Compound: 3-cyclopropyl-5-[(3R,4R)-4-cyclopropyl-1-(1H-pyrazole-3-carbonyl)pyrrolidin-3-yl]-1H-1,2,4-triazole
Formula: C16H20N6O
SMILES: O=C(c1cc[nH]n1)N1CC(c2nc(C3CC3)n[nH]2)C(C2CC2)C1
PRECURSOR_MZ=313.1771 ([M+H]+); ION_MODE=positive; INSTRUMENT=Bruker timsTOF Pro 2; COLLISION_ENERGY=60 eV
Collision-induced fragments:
Minor [up to 5%]: 81.047 110.097 [C7H12N+] 122.072 [C6H8N3+] 123.079 [C8H11O+] 162.103 [C9H12N3+] 176.119 [C10H14N3+] 186.103 [C11H12N3+]
Moderate [5 to 30%]: 110.072 [C5H8N3+] 136.087 [C7H10N3+] 148.088 [C8H10N3+] 160.087 [C9H10N3+] 174.103 [C10H12N3+] 190.134 [C11H16N3+]
Major [over 30%]: 95.024 [C4H3N2O+]
CCS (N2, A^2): 174.5
